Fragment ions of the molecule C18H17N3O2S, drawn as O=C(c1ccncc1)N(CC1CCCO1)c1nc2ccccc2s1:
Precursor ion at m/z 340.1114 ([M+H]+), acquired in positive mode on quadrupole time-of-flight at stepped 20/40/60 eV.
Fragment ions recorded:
78.034 12 C5H4N+
80.050 14 C5H6N+
106.029 18 C6H4NO+
174.037 16 C10H8NS+
201.049 33 C11H9N2S+
228.059 31 C12H10N3S+
312.117 30 C17H18N3OS+
340.112 100 C18H18N3O2S+
